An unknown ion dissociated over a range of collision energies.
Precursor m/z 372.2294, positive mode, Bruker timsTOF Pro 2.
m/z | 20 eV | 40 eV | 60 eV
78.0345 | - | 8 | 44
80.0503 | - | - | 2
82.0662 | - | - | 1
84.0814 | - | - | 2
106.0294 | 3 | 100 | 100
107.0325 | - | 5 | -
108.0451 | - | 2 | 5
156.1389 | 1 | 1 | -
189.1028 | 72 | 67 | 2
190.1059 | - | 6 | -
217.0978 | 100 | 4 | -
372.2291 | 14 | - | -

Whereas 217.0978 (C12H13N2O2+) is the most intense fragment under gentle conditions, 106.0294 (C6H4NO+) prevails under harsh ones.
Name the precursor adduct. [M+H]+. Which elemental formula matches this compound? C21H29N3O3. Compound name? 2-ethoxy-6-[1-(pyridine-3-carbonyl)piperidine-2-carbonyl]-6-azaspiro[3.4]octane. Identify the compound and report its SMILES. CCOC1CC2(CCN(C(=O)C3CCCCN3C(=O)c3cccnc3)C2)C1.
